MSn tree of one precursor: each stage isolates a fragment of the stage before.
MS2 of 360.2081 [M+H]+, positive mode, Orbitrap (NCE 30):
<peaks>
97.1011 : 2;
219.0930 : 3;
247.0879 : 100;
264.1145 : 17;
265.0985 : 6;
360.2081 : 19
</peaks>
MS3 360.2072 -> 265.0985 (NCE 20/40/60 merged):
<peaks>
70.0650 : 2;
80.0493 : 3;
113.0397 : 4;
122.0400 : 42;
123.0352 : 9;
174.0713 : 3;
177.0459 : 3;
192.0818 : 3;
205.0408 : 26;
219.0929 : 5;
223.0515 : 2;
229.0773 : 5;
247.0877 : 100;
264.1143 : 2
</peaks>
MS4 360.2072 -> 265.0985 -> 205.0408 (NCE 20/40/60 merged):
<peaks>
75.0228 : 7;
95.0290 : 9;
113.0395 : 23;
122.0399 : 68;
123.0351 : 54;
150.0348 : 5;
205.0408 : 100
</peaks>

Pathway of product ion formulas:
C20H27FN3O2+ -(C4H14FN)-> C16H13N2O2+ -(C3H8O)-> C13H5N2O+
Question: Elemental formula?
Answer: C20H26FN3O2
Question: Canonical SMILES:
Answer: CCCOc1cn(-c2ccc(F)cc2)nc1C(=O)NC1CCCCC1C
